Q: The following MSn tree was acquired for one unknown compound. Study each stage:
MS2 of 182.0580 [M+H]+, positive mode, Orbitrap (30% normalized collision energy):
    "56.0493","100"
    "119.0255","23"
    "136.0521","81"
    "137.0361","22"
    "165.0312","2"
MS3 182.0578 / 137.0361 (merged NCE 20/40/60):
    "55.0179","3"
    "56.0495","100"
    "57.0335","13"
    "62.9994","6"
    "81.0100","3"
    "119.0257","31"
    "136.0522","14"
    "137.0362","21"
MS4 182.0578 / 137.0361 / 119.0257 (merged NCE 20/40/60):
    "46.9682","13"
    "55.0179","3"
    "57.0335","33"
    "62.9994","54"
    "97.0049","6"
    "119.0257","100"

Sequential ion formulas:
C5H13NO4P+, minus CH3NO gives C4H10O3P+, minus H2O gives C4H8O2P+
Based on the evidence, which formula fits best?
C5H12NO4P
Which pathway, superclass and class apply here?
Amino acids and Peptides; Small peptides; Aminoacids
Proper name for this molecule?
Phosphinothricin
Propose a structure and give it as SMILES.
CP(=O)(O)CCC(N)C(=O)O
Known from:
Streptomyces hygroscopicus, Streptomyces viridochromogenes
